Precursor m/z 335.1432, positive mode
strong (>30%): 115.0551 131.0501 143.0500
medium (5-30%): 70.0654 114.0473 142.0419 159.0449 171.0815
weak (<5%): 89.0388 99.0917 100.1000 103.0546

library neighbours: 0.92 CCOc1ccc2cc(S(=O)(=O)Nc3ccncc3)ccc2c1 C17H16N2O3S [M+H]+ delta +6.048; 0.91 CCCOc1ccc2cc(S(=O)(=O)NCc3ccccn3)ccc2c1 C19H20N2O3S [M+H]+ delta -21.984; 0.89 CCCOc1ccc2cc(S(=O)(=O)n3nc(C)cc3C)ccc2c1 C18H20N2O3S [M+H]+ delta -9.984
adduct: [M+H]+
neutral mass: 334.1351
formula: C17H22N2O3S
precursor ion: C17H23N2O3S+
smiles: CCOc1ccc2cc(S(=O)(=O)N3CCN(C)CC3)ccc2c1
instrument: Bruker timsTOF Pro 2
collision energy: 60 eV
ccs: 183.9
